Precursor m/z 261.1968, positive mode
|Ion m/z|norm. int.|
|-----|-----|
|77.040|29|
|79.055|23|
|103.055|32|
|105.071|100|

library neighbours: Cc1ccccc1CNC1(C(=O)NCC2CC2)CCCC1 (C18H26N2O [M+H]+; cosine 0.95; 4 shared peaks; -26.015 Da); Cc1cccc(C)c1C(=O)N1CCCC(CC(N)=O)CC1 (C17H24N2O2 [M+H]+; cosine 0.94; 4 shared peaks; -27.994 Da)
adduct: [M+H]+
neutral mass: 260.1889
candidate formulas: C13H25FN2O2 (-1.9 ppm), C16H24N2O (+2.5 ppm), C15H29ClO (-4.5 ppm), C9H21FN8 (+8.5 ppm); 5 CHNOPSFCl formulas within 10 ppm
formula: C16H24N2O
precursor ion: C16H25N2O+
fragments: 105.071 C8H9+, 103.055 C8H7+, 77.040 C6H5+
smiles: CC(N)C(=O)N(CCc1ccccc1)C1CCCC1
instrument: Bruker timsTOF Pro 2
collision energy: 60 eV
ccs: 161.5
